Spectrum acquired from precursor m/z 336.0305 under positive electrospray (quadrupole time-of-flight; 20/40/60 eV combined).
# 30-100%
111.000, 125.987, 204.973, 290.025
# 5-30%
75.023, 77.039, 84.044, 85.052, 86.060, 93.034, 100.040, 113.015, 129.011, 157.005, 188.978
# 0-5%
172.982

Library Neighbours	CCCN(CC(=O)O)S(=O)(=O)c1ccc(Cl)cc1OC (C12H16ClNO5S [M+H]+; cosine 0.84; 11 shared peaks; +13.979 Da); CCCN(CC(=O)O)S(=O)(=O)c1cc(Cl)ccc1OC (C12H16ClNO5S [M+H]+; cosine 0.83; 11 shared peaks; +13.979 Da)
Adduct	[M+H]+
Formula	C12H14ClNO6S
Precursor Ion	C12H15ClNO6S+
Diagnostic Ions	77.039 = phenyl
Rdbe	6
Smiles	COc1cc(Cl)ccc1S(=O)(=O)N1CCOCC1C(=O)O
Name	4-(4-chloro-2-methoxybenzenesulfonyl)morpholine-3-carboxylic acid
